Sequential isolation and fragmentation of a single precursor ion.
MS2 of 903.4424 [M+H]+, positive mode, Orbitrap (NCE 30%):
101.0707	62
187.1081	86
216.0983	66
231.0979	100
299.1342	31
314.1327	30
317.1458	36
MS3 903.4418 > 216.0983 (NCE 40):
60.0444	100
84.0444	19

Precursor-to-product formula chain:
C37H63N10O16+ -(C29H49N7O12)-> C8H14N3O4+
Top-ranked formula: C37H62N10O16
Which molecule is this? Rhodopsin Epitope Tag
Predicted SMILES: CC(NC(=O)C1CCCN1C(=O)C(C)NC(=O)C(NC(=O)C(CCC(N)=O)NC(=O)C(CO)NC(=O)C(NC(=O)C(CCC(=O)O)NC(=O)C(N)C(C)O)C(C)O)C(C)C)C(=O)O
